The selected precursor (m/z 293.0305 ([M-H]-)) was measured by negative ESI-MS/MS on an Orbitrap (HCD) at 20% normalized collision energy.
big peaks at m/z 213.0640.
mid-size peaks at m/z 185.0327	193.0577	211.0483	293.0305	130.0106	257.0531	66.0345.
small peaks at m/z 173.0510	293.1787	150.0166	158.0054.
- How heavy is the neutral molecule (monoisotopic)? 294.0383
- Precursor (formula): C11H9ClF3N2O2-
- Fragmentation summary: 213.0640 C10H8F3N2-, 193.0577 C10H7F2N2-, 185.0327 C8H4F3N2-
- Give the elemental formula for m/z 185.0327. C8H4F3N2-
- Fragment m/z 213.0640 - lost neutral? CHClO2
- What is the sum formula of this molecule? C11H10ClF3N2O2
- What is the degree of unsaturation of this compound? 6
- Substructure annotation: carboxylic acid, aniline nitrogen, pyridine, pyrrolidine, trifluoromethyl, aryl chloride
- Tentative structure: c1(N2CCCC2C(=O)O)ncc(C(F)(F)F)cc1Cl
